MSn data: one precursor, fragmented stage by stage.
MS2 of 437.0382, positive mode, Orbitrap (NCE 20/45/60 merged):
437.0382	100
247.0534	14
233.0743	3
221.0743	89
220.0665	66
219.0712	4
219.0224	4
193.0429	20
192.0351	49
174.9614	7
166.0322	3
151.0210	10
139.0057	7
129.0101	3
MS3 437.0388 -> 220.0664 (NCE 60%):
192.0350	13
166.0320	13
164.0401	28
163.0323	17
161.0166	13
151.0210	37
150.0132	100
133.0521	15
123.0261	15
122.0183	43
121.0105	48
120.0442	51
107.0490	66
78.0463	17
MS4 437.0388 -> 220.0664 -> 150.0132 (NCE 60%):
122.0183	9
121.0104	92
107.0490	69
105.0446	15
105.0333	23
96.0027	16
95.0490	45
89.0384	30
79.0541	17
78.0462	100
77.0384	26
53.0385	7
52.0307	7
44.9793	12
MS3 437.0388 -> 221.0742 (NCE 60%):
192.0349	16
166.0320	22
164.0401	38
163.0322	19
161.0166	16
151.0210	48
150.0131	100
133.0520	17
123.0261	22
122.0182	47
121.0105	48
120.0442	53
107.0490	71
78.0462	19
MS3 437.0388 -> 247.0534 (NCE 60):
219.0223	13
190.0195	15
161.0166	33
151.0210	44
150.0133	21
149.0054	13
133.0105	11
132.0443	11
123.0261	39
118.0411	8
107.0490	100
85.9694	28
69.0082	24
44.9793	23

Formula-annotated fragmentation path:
C19H18ClN2O4S2+ -(C8H6ClO3S)-> C11H12N2OS+
C19H18ClN2O4S2+ -(C8H5ClO3S)-> C11H13N2OS+
C19H18ClN2O4S2+ -(C7H7ClO2S)-> C12H11N2O2S+
Which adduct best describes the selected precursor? [M+H]+. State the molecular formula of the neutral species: C19H17ClN2O4S2. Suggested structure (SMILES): CCOc1ccc(-c2csc(NC(=O)CS(=O)(=O)c3ccc(Cl)cc3)n2)cc1.
